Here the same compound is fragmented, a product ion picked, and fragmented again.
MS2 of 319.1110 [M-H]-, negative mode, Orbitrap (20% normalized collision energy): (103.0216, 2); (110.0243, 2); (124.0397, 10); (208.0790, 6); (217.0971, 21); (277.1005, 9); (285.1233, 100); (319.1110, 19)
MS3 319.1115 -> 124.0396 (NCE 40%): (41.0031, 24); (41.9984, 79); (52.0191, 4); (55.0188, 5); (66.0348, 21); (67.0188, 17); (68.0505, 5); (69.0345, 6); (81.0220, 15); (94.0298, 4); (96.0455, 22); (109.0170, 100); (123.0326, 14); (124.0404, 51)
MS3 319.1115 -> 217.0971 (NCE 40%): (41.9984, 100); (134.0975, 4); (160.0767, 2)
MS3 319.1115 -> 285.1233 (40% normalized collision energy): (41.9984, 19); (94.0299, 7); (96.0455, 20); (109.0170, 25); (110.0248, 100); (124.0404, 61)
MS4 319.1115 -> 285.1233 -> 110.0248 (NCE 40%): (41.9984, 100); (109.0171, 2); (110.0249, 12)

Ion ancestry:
C16H19N2O3S- -(C10H13NOS)-> C6H6NO2-
C16H19N2O3S- -(C4H6OS)-> C12H13N2O2-
C16H19N2O3S- -(H2S)-> C16H17N2O3- -(C11H13NO)-> C5H4NO2-
Question: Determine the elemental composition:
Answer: C16H20N2O3S
Question: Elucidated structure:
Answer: c1(C)cc(C)cc(C)c1NC(=O)CN1C(=O)CSC(C)C1=O
